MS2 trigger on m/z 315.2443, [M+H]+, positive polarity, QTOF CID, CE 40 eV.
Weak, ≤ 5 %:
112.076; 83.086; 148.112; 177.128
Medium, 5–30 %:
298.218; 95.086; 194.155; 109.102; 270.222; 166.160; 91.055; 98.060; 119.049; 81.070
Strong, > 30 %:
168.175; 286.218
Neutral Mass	314.2358
Precursor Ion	C20H31N2O+
Fragments	298.218 C20H28NO+, 286.218 C19H28NO+, 168.175 C11H22N+
Neutral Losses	H3N (ammonia) to 298.218
Diagnostic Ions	91.055 = benzyl/tropylium
Formula	C20H30N2O
Rdbe	7
Groups	amide, primary amine, benzene ring, piperidine
Smiles	NCC(C(=O)N1CCCC(C2CCCCC2)C1)c1ccccc1
Name	3-amino-1-(3-cyclohexylpiperidin-1-yl)-2-phenylpropan-1-one
